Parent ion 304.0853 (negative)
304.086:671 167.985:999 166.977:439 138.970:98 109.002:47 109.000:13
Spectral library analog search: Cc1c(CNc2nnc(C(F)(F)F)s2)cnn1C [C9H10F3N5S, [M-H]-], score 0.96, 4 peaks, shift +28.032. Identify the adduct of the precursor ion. [M-H]-. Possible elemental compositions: C14H16N3O3P (-1.2 ppm), C11H14F3N5S (+1.2 ppm), C16H11N5O2 (+4.3 ppm), C8H21ClN3O5P (+6.0 ppm); 48 CHNOPSFCl formulas within 10 ppm. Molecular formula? C11H14F3N5S. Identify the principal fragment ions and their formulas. 167.985 C3HF3N3S-. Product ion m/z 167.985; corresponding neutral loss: C8H12N2. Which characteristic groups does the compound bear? pyrazole, trifluoromethyl. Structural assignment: CCn1nc(C)c(CNc2nnc(C(F)(F)F)s2)c1C. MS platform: Bruker timsTOF Pro 2. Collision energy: 20 eV. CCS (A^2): 168.3.
